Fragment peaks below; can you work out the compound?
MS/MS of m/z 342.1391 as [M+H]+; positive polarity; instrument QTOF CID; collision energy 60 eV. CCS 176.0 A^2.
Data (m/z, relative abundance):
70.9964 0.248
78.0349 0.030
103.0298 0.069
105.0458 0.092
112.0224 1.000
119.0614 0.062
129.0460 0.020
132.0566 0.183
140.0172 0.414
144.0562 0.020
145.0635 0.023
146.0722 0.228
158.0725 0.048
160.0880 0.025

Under [M+H]+, neutral M equals 342.1391 - 1.0073 = 341.1318 Da.
55 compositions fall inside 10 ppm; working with C17H19N5OS (+2.3 ppm; RDBE 11).
Candidate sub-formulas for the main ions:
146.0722 C8H8N3+, loss of C9H12N2OS
140.0172 C6H6NOS+, loss of C11H14N4
132.0566 C7H6N3+, loss of C10H14N2OS
112.0224 C5H6NS+, loss of C12H14N4O
105.0458 C6H5N2+, loss of C11H15N3OS
Assign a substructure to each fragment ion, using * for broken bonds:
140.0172 *C(=O)c1sc(C)nc1C
112.0224 *c1sc(C)nc1C
105.0458 *c1ncccc1C#N
Thus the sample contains 2-[4-(2,4-dimethyl-1,3-thiazole-5-carbonyl)-1,4-diazepan-1-yl]pyridine-3-carbonitrile (C17H19N5OS), drawn as Cc1nc(C)c(C(=O)N2CCCN(c3ncccc3C#N)CC2)s1.
